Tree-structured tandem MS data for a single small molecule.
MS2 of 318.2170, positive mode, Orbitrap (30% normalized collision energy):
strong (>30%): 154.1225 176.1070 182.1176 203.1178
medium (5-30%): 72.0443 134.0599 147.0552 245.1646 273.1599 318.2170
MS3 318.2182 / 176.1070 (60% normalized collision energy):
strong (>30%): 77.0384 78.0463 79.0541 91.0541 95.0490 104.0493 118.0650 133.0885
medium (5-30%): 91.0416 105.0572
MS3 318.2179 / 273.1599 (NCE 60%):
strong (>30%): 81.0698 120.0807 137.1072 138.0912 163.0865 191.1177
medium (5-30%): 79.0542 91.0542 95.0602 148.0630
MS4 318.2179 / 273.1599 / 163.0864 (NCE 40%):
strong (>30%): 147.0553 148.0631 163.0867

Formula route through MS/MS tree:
C18H28N3O2+, minus C7H14N2O gives C11H14NO+
C18H28N3O2+, minus C2H7N gives C16H21N2O2+, minus C7H10O gives C9H11N2O+
{"adduct": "[M+H]+", "formula": "C18H27N3O2", "smiles": "CC(C)c1cncc(NC(=O)C2CCC(C(=O)N(C)C)CC2)c1"}
